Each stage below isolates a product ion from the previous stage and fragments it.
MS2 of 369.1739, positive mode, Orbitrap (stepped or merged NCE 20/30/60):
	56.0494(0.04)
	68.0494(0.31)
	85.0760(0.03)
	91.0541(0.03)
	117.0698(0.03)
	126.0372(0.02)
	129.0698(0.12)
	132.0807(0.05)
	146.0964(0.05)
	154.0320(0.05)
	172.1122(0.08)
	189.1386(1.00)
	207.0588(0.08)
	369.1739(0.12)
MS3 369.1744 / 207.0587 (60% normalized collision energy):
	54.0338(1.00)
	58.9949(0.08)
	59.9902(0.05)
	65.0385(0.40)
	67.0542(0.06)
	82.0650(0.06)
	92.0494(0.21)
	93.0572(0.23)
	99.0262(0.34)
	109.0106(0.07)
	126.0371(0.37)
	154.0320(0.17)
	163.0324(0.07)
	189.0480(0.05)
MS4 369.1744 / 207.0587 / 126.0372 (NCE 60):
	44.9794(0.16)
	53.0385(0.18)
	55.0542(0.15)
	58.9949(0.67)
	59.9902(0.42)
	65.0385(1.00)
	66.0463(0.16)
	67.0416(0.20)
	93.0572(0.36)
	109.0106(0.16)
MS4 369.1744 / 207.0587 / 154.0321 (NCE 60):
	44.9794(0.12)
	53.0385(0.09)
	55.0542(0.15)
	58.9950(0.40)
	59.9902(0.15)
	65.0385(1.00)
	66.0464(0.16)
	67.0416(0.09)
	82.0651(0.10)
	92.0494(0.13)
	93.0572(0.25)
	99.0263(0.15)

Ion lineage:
C20H25N4OS+, minus C10H14N2 gives C10H11N2OS+, minus C3H3N gives C7H8NOS+
ADDUCT	[M+H]+
FORMULA	C20H24N4OS
SMILES	Cc1sc2nc(C(C)N3CC(N)C(c4ccccc4)C3)[nH]c(=O)c2c1C
